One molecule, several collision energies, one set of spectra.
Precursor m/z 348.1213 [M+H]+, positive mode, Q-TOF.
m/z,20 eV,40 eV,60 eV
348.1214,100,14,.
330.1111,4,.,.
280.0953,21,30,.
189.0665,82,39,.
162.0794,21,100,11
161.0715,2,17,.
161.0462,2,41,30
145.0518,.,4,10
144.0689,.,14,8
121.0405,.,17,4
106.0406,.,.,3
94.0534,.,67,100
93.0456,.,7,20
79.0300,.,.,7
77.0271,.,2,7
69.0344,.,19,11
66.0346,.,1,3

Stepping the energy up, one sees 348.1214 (C17H14N7O2+) lose its lead to 94.0534 (C5H6N2+).
- Molecular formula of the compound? C17H13N7O2
- Resolved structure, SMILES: c1nc2cnccn2c1-c1noc(-c2ccnc(NC(=O)C3CC3)c2)n1
